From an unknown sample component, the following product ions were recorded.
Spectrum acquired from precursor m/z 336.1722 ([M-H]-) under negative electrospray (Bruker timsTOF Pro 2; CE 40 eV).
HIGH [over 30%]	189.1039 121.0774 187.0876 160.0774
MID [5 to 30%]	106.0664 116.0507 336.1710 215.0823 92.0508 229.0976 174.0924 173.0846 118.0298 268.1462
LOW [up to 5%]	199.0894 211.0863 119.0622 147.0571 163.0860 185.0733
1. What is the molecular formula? C20H23N3O2
2. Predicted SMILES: Cc1ccccc1NCC(=O)NCc1cccc(NC(=O)C2CC2)c1
